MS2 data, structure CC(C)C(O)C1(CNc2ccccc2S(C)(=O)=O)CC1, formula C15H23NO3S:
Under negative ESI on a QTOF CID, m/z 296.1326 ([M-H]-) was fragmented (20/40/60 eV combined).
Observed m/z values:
78.986 5
91.043 3
107.038 6
155.004 18
170.028 56
224.075 50
294.118 5
296.132 100
